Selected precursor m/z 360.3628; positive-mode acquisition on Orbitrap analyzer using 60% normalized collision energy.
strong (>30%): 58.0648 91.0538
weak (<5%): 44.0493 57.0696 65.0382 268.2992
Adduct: [M]+
Formula: C25H46N+
Diagnostic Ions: 91.0538 = benzyl/tropylium; 58.0648 = dimethyliminium
Groups: quaternary ammonium, benzene ring, long alkyl chain
Smiles: c1ccccc1C[N+](C)(C)CCCCCCCCCCCCCCCC
Name: Cetalkonium
